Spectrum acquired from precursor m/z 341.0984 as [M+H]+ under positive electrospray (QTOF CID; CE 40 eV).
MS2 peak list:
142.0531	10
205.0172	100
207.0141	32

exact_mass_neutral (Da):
340.0902
Proposed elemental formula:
C15H15ClF2N4O
Precursor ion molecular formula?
C15H16ClF2N4O+
What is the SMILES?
O=C(c1ccn(-c2ccccc2Cl)n1)N1CCNCC1C(F)F
